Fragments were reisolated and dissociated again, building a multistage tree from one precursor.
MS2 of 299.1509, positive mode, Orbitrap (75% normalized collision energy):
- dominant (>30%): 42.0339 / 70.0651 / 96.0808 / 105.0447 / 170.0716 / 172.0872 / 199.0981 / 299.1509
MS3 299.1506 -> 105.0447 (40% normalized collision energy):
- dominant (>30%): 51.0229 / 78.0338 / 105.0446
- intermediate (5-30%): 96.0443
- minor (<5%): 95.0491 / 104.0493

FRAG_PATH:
C16H19N4O2+ -(C10H14N2O2)-> C6H5N2+
Which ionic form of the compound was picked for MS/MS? [M+H]+
Predicted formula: C16H18N4O2
Structure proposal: Cc1cc(N2CC3COCC(C2)O3)nc(-c2cccnc2)n1
What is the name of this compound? 7-[6-methyl-2-(pyridin-3-yl)pyrimidin-4-yl]-3,9-dioxa-7-azabicyclo[3.3.1]nonane
